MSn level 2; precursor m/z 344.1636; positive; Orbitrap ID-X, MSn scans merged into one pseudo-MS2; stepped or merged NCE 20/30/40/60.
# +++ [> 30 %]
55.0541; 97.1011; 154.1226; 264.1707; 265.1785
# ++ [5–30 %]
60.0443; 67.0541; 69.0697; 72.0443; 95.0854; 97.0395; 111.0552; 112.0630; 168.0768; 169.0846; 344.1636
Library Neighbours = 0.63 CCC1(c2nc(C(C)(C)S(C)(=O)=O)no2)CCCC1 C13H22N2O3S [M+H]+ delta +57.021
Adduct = [M+H]+
Formula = C15H25N3O4S
Name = N-(cyclohexylmethyl)-5-(2-methanesulfonylpropan-2-yl)-N-methyl-1,3,4-oxadiazole-2-carboxamide
Smiles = n1nc(C(C)(C)S(C)(=O)=O)oc1C(=O)N(C)CC1CCCCC1
